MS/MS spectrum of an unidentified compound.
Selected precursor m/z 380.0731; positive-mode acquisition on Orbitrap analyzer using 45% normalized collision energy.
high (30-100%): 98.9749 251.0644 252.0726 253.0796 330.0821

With [M+H-H2O]+ as the ion type, we get M = 380.0731 + 17.0033 = 397.0764.
95 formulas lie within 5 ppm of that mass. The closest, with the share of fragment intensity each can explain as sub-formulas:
C19H16ClN5OS -0.1 ppm, 100%
C13H15ClF3N5O4 -0.2 ppm, 100%
C12H15F3N5O5P +0.2 ppm, 100%
C18H16N5O2PS +0.4 ppm, 100%
Explained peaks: C19H16ClN5OS ties C13H15ClF3N5O4. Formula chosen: C19H16ClN5OS (-0.1 ppm, RDBE 14).
Annotated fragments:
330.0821 C18H12N5S+, loss of CH3Cl
253.0796 C15H13N2S+, loss of C4H2ClN3
252.0726 C15H12N2S+, loss of C4H3ClN3
251.0644 C15H11N2S+, loss of C4H4ClN3
Everything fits CC(O)(C#Cc1ccc2c(c1)N(c1nc(N)ncc1Cl)CC2)c1nccs1, a C19H16ClN5OS molecule.
